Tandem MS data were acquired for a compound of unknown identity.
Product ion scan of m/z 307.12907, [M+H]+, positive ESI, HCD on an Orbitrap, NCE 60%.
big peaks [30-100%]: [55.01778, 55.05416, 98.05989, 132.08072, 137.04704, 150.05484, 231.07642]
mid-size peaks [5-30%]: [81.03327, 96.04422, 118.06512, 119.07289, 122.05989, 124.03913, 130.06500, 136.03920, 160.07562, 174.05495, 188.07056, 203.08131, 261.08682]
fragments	231.07642 C12H11N2O3+; 203.08131 C11H11N2O2+; 150.05484 C8H8NO2+; 137.04704 C7H7NO2+; 132.08072 C9H10N+; 98.05989 C5H8NO+; 55.05416 C4H7+; 55.01778 C3H3O+
formula	C15H18N2O5
groups	lactam; carbamate; benzene ring
smiles	CCOC(=O)NCC1CC(=O)N(c2ccc3c(c2)OCO3)C1
